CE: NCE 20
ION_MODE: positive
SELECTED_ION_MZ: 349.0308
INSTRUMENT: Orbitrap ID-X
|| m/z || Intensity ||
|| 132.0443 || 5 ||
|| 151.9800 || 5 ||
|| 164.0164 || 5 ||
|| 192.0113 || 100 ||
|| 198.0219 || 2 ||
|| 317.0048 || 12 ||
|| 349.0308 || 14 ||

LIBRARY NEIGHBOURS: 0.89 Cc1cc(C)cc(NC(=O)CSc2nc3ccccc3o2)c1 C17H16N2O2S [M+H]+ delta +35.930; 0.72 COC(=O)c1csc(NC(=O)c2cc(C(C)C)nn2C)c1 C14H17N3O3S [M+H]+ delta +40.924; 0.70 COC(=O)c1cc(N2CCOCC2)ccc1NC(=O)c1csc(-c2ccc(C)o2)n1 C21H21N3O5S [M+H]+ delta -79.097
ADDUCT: [M+H]+
FORMULA: C15H12N2O4S2
NEUTRAL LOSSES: CH4O (methanol) to 317.0048
SMILES: C(=O)(OC)c1sccc1NC(=O)CSc1nc2ccccc2o1
